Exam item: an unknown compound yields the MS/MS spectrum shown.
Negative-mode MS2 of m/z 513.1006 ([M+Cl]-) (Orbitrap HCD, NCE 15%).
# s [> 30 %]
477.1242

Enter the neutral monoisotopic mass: 478.1311
Best-matching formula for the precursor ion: C24H22ClN4O5S-
Which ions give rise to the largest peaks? 477.1242 C24H21N4O5S-
Neutral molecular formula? C24H22N4O5S
What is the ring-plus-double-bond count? 16
Candidate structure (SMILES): Cc1ccc(NC(=O)CCn2c(=O)[nH]c(=O)c3ccccc32)cc1NS(=O)(=O)c1ccccc1
